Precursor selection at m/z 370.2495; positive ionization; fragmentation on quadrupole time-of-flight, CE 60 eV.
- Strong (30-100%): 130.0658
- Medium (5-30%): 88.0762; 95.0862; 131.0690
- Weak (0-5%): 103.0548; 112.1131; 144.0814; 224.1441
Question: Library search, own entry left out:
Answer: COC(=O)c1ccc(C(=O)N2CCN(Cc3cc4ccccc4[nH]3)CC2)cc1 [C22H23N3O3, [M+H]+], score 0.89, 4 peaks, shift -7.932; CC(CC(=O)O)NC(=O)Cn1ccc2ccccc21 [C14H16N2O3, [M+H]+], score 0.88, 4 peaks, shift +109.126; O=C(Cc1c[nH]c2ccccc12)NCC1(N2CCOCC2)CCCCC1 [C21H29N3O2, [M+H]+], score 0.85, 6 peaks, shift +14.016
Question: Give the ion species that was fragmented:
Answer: [M+H]+
Question: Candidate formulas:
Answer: C22H31N3O2 (+1.6 ppm), C20H36NO3P (-2.9 ppm), C12H32FN9OS (-3.3 ppm), C18H27N9 (+8.9 ppm); 32 CHNOPSFCl formulas within 10 ppm
Question: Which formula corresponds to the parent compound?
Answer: C22H31N3O2
Question: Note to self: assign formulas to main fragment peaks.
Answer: 130.0658 C9H8N+, 112.1131 C7H14N+, 95.0862 C7H11+, 88.0762 C4H10NO+
Question: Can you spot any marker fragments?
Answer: 130.0658 = indolylmethyl (quinolinium)
Question: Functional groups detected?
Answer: amide; tertiary amine; benzene ring; indole; morpholine
Question: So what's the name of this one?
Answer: 3-(1H-indol-3-yl)-N-{[1-(morpholin-4-yl)cyclohexyl]methyl}propanamide
Question: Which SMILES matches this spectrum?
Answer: O=C(CCc1c[nH]c2ccccc12)NCC1(N2CCOCC2)CCCCC1
